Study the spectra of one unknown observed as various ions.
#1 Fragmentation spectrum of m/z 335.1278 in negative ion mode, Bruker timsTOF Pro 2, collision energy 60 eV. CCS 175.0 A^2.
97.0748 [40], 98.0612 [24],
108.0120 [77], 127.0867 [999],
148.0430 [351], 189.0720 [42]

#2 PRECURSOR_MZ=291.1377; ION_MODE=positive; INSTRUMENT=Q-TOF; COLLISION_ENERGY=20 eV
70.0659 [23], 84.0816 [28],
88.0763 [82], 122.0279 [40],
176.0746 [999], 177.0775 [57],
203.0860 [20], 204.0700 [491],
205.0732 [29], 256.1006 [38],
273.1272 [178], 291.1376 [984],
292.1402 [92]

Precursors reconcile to 290.1296 from 335.1278 as [M+HCOO]-; 290.1304 from 291.1377 as [M+H]+.
formula: C12H22N2O4S
fragments: from the [M+H]+ precursor, 273.1272 C12H21N2O3S+, 204.0700 C8H14NO3S+, 176.0746 C7H14NO2S+, 122.0279 C3H8NO2S+, 88.0763 C4H10NO+
smiles: CCS(=O)(=O)N1CCCC(C(=O)NC2CC(O)C2)C1
